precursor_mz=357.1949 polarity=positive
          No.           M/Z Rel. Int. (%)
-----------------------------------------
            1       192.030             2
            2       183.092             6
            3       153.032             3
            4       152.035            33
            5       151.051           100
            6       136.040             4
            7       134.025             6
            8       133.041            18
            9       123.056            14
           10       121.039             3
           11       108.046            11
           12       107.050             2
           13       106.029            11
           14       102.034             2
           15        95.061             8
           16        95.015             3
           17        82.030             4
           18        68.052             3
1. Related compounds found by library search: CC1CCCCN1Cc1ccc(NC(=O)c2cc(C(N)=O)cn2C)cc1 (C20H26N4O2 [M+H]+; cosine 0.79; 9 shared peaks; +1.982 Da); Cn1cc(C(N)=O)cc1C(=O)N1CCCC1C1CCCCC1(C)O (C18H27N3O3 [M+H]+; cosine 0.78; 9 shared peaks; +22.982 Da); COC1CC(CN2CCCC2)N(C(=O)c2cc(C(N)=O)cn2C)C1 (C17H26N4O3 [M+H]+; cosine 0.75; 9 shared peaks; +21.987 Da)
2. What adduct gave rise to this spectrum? [M+H]+
3. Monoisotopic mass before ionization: 356.1848
4. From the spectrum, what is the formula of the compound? C19H24N4O3
5. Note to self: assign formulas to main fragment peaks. 151.051 C7H7N2O2+; 133.041 C7H5N2O+; 123.056 C6H7N2O+
6. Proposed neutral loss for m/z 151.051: C12H18N2O
7. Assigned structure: CC(=O)N(Cc1ccc(NC(=O)c2cc(C(N)=O)cn2C)cc1)C(C)C
8. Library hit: 1-methyl-N2-(4-{[N-(propan-2-yl)acetamido]methyl}phenyl)-1H-pyrrole-2,4-dicarboxamide
9. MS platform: Bruker timsTOF Pro 2
10. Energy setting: 60 eV
11. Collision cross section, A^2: 269.8
